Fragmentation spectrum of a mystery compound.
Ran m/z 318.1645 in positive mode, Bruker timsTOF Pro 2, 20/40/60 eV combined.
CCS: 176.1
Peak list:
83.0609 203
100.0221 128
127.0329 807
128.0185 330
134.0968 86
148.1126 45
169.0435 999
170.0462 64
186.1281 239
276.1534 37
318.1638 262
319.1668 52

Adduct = [M+H]+
Formula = C17H23N3OS
Smiles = CCN(Cc1csc(N(C)C(C)=O)n1)c1cc(C)ccc1C
